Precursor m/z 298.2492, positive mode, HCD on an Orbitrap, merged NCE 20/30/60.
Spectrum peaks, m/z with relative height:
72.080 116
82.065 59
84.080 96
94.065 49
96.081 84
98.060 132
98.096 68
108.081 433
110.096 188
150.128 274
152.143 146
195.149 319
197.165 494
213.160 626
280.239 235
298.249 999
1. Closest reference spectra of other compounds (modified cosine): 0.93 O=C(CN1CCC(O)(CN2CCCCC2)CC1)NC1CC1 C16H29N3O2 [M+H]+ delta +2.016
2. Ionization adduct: [M+H]+
3. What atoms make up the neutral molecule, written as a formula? C16H31N3O2
4. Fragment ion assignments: 213.160 C11H21N2O2+, 197.165 C11H21N2O+, 195.149 C11H19N2O+, 150.128 C10H16N+, 108.081 C7H10N+
5. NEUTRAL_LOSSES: C5H11N (piperidine) to 213.160
6. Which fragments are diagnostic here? 84.080 = tetrahydropyridinium (piperidine type)
7. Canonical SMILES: C1(O)(CN2CCCCC2)CCN(CC(=O)NC(C)C)CC1
